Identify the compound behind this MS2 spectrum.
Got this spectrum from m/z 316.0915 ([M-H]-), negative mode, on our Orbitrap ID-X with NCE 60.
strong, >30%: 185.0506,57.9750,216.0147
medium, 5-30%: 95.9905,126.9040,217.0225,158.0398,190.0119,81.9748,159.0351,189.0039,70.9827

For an [M-H]- ion, the uncharged species has mass 316.0915 + 1.0073 = 317.0988 Da.
Accurate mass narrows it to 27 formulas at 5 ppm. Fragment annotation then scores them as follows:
C9H13F2N9S +1.6 ppm, 94%
C11H19N5O2S2 +2.4 ppm, 79%
C16H16FN3OS -3.3 ppm, 94%
C10H24ClN3O2S2 -3.4 ppm, 84%
C9H21FN3O4PS +4.2 ppm, 84%
NOTE: C16H16FN3OS and C9H13F2N9S tie on coverage -> reporting C16H16FN3OS (-3.3 ppm, RDBE 10)
MS2 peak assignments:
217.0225 C11H6FN2S-, loss of C5H9NO
216.0147 C11H5FN2S-, loss of C5H10NO
Likely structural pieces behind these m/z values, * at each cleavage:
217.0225 *c1csc2nc(-c3ccc(F)cc3)cn12
216.0147 *c1csc2nc(-c3ccc(F)cc3)cn12
Compound: CC(C)(C)NC(=O)c1csc2nc(-c3ccc(F)cc3)cn12; Formula: C16H16FN3OS
